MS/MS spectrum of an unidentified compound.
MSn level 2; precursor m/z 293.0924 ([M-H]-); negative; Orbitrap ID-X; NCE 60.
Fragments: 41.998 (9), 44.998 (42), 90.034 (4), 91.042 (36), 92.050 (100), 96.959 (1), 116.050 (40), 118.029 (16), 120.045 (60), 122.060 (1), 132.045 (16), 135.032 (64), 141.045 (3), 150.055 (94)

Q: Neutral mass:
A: 294.1004
Q: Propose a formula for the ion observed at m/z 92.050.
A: C6H6N-
Q: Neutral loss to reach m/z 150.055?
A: C9H5NO
Q: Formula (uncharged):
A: C17H14N2O3
Q: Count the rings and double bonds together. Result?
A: 12
Q: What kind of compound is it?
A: Benzenoids / Benzene and substituted derivatives
Q: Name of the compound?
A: Cephalandole B
Q: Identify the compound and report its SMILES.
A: COC(=O)c1ccccc1NC(=O)c1c[nH]c2ccccc12
